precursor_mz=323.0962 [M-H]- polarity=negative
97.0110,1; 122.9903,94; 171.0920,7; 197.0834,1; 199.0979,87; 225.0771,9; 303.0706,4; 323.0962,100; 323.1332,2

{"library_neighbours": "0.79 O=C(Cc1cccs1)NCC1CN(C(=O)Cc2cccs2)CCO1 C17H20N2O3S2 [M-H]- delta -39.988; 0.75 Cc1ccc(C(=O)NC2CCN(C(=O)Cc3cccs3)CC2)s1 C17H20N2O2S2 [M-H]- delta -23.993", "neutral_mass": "324.1045", "formula": "C17H16N4OS", "precursor_ion": "C17H15N4OS-", "smiles": "CC(=NNC(=O)Cc1cccs1)c1ccc(-n2ccnc2)cc1", "instrument": "Orbitrap ID-X", "collision_energy": "NCE 20"}
